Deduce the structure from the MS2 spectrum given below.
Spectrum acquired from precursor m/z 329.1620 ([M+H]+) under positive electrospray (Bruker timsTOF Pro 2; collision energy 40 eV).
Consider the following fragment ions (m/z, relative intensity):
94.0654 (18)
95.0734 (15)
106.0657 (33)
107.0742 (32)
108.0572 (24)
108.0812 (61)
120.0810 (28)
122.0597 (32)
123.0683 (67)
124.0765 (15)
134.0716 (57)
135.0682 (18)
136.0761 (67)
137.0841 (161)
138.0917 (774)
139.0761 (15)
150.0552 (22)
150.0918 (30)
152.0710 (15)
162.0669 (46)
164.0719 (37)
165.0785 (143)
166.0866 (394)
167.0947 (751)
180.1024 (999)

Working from [M+H]+: M = 329.1620 - 1.0073 = 328.1547 Da.
Accurate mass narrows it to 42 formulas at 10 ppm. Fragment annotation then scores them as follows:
C14H21FN4O4 +0.1 ppm, 100%
C15H25N2O4P -1.4 ppm, 100%
C10H20N10OS +1.5 ppm, 100%
C16H25ClN2O3 -2.0 ppm, 100%
C17H20N4O3 +3.6 ppm, 100%
Coverage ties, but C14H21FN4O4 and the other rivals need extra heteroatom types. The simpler C17H20N4O3 is right (+3.6 ppm; RDBE 10).
Product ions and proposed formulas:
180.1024 C10H14NO2+, loss of C7H7N3O
166.0866 C9H12NO2+, loss of C8H9N3O
162.0669 C8H8N3O+, loss of C9H13NO2
138.0917 C8H12NO+, loss of C9H9N3O2
136.0761 C8H10NO+, loss of C9H11N3O2
134.0716 C7H8N3+, loss of C10H13NO3
108.0812 C7H10N+, loss of C10H11N3O3
Structure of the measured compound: 3,5-dimethoxy-N-methyl-N-{[3-(1-methyl-1H-pyrazol-4-yl)-1,2-oxazol-5-yl]methyl}aniline, C17H20N4O3, COc1cc(OC)cc(N(C)Cc2cc(-c3cnn(C)c3)no2)c1.
